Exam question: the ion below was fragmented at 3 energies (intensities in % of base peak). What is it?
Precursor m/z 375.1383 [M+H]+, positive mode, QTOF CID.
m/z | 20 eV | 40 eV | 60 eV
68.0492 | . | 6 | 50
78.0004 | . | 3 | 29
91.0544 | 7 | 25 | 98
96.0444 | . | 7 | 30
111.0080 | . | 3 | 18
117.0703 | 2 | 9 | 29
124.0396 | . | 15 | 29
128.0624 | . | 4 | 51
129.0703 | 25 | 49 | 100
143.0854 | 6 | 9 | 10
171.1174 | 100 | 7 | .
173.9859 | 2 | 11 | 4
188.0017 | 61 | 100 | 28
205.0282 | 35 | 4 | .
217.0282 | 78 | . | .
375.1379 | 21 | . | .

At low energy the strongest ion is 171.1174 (C13H15+), but at high energy 129.0703 (C10H9+) outgrows it.
1. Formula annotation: C19H22N2O4S
2. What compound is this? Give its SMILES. CNS(=O)(=O)c1ccc(C(=O)N2CC3CCCCC32c2ccccc2)o1
3. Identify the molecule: N-methyl-5-{6-phenyl-7-azabicyclo[4.2.0]octane-7-carbonyl}furan-2-sulfonamide
